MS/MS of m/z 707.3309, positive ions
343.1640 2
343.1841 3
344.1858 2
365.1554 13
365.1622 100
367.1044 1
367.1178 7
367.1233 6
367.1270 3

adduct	[2M+Na]+
formula	C18H22N4O3
instrument	Bruker timsTOF Pro 2
collision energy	40 eV
ccs	252.1
